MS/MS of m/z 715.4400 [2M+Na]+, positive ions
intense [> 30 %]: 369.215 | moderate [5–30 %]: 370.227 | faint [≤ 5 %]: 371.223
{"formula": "C20H30N2O3", "precursor_ion": "C40H60N4NaO6+", "instrument": "Bruker timsTOF Pro 2", "collision_energy": "20 eV", "ccs": "275.4"}
